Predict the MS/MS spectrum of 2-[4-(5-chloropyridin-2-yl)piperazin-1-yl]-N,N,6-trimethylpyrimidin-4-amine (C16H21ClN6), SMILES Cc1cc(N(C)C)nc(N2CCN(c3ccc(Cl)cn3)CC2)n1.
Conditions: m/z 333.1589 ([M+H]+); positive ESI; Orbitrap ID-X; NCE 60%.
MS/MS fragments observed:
95.0600 49
109.0757 54
130.0052 48
136.0866 55
154.0973 107
155.0368 586
179.1290 999
181.0527 82
